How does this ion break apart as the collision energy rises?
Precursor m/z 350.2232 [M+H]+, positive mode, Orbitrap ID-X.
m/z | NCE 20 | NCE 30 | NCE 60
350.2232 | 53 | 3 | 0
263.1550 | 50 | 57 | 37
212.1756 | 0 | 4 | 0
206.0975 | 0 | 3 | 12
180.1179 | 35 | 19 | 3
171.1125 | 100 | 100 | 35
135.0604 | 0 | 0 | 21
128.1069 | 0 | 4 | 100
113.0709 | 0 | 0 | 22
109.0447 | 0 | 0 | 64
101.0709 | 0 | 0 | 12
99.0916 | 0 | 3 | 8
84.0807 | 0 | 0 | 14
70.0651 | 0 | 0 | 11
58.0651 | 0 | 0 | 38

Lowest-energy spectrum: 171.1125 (C8H15N2O2+) on top. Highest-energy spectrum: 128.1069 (C7H14NO+) on top.
Which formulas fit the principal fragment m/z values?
263.1550 C15H20FN2O+, 206.0975 C12H13FNO+, 180.1179 C11H15FN+, 171.1125 C8H15N2O2+, 135.0604 C9H8F+, 128.1069 C7H14NO+, 113.0709 C5H9N2O+, 109.0447 C7H6F+
Formula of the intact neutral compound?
C19H28FN3O2
In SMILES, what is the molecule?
CC(CN1CCOCC1)NC(=O)N1CCCC1Cc1ccc(F)cc1
